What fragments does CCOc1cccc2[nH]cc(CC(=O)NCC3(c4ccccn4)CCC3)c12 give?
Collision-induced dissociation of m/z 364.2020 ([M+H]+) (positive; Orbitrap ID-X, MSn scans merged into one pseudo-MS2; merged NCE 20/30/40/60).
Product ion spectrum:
Intense | 130.0651 146.0964 146.0600 118.0651 131.0729 174.0914 174.0551 117.0573
